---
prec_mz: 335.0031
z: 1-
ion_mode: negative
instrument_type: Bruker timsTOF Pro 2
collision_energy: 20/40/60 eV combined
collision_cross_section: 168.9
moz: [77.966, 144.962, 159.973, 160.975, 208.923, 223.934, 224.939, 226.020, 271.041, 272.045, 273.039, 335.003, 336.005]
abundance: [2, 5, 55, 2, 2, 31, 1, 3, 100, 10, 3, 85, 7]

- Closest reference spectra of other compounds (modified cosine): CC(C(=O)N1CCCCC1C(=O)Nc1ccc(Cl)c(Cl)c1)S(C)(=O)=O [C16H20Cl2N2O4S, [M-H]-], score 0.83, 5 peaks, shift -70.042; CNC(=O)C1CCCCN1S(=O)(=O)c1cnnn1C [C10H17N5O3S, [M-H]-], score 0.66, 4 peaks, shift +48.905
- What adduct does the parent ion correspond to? [M-H]-
- Candidate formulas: C15H9FO6S (0.0 ppm), C12H14Cl2N2O3S (+0.5 ppm), C7H12F3N4O2PS2 (+3.7 ppm), C10H5ClN8O4 (-5.5 ppm), C16H5ClF4N2 (+7.9 ppm); 116 CHNOPSFCl formulas within 10 ppm
- Deduce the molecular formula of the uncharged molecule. C12H14Cl2N2O3S
- Fragment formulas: 223.934 C6H4Cl2NO2S-, 144.962 C6H3Cl2-
- Does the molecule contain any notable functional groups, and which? amide, sulfonamide, benzene ring, aryl chloride
- Elucidated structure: NC(=O)C1(NS(=O)(=O)c2cc(Cl)cc(Cl)c2)CCCC1
